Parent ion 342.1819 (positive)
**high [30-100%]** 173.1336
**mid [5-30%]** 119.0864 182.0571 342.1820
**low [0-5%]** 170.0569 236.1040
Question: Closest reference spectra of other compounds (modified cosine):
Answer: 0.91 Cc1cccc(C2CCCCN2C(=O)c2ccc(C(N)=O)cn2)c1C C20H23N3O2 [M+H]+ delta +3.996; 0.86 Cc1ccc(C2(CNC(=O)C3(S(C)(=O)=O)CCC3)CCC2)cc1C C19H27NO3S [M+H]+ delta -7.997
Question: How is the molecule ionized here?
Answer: [M+H]+
Question: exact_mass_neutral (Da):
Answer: 341.1739
Question: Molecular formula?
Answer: C19H23N3O3
Question: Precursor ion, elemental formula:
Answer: C19H24N3O3+
Question: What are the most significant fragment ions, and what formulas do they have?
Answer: 236.1040 C11H14N3O3+, 182.0571 C7H8N3O3+, 173.1336 C13H17+, 119.0864 C9H11+
Question: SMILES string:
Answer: Cc1cccc(C2CCCCN2C(=O)Cn2cc(C(=O)O)cn2)c1C
Question: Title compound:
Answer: 1-{2-[2-(2,3-dimethylphenyl)piperidin-1-yl]-2-oxoethyl}-1H-pyrazole-4-carboxylic acid
Question: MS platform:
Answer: Bruker timsTOF Pro 2
Question: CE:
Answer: 20 eV
Question: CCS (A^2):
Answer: 181.7
